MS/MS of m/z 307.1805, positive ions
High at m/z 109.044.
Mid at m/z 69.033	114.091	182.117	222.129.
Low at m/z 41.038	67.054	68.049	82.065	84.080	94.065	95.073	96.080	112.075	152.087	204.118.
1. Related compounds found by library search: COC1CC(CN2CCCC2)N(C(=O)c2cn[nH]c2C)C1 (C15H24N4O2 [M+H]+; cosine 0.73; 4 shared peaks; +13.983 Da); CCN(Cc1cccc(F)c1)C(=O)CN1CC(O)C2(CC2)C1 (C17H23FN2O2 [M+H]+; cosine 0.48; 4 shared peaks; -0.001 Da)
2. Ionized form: [M+H]+
3. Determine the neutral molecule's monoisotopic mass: 306.1744
4. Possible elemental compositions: C20H22N2O (0.0 ppm), C10H20F2N8O (+1.3 ppm), C17H23FN2O2 (-3.7 ppm); 8 CHNOPSFCl formulas within 5 ppm
5. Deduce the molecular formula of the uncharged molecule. C17H23FN2O2
6. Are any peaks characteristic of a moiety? 109.044 = fluorobenzyl, 84.080 = tetrahydropyridinium (piperidine type)
7. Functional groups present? amide; alcohol; tertiary amine; benzene ring; piperidine; aryl fluoride
8. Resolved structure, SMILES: O=C(NC1CN(Cc2cccc(F)c2)CCC1CO)C1CC1
9. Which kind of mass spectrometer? Orbitrap ID-X
10. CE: 60% (normalized)
